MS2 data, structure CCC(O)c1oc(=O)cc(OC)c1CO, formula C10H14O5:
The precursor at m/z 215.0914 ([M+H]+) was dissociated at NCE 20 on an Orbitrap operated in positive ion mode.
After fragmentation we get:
215.091:100 141.055:26 57.033:8 179.070:8
